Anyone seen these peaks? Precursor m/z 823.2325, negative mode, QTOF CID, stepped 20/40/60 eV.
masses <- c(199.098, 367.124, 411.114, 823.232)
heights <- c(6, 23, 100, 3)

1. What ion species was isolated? [2M-H]-
2. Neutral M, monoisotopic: 412.1205
3. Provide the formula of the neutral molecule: C20H20N4O4S
4. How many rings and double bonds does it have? 13
